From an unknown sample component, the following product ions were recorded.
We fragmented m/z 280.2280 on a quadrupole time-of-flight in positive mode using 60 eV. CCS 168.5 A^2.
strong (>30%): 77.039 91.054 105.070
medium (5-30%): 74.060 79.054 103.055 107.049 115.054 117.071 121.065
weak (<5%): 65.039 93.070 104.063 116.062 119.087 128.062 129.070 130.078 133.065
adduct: [M+H]+
formula: C17H29NO2
smiles: C(NC(C)(C)C)C(O)COc1ccccc1C(C)(C)C
